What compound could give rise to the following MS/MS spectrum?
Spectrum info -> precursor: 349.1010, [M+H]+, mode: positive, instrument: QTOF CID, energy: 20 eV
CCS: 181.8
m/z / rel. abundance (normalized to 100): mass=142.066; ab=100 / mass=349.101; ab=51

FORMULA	C20H16N2O2S
NAME	N-[(quinolin-8-yl)methyl]naphthalene-2-sulfonamide
SMILES	O=S(=O)(NCc1cccc2cccnc12)c1ccc2ccccc2c1
